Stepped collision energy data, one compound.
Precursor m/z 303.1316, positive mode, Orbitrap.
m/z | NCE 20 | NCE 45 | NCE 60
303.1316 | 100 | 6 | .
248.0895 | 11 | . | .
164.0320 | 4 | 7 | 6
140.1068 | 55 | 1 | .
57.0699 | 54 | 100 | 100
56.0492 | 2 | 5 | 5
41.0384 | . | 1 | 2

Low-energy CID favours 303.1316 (C14H18F3N2O2+), whereas high-energy CID favours 57.0699 (C4H9+).
{"adduct": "[M+H]+", "formula": "C14H17F3N2O2", "smiles": "CC(C)(C)C(=O)N1CC(Oc2ccnc(C(F)(F)F)c2)C1"}
